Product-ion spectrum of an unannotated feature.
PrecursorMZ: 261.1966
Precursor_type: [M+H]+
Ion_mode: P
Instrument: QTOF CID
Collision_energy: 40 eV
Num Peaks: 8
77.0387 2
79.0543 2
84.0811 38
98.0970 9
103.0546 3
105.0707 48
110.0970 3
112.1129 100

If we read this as [M+H]+, the neutral should be 261.1966 - 1.0073 = 260.1893 Da.
The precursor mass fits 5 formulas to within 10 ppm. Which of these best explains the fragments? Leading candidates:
C16H24N2O +1.8 ppm, 100%
C13H25FN2O2 -2.6 ppm, 73%
C14H29O2P -4.6 ppm, 0%
C15H29ClO -5.3 ppm, 0%
C9H21FN8 +7.7 ppm, 74%
Assigned: C16H24N2O; ppm error +1.8; rings + double bonds 6.
Proposed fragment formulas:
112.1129 C7H14N+, loss of C9H11NO
105.0707 C8H9+, loss of C8H16N2O
98.0970 C6H12N+, loss of C10H13NO
84.0811 C5H10N+, loss of C11H15NO
Final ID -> CCN1CCCC1CNC(=O)Cc1ccccc1C | C16H24N2O
